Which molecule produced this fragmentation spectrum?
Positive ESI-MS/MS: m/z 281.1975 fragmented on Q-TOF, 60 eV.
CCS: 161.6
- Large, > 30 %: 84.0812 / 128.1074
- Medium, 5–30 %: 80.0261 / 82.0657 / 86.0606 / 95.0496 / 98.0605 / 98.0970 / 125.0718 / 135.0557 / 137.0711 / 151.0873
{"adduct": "[M+H]+", "formula": "C14H24N4O2", "smiles": "COc1ccc(CN(C)C(C)CN2CCOCC2)nn1", "name": "[(6-methoxypyridazin-3-yl)methyl](methyl)[1-(morpholin-4-yl)propan-2-yl]amine"}
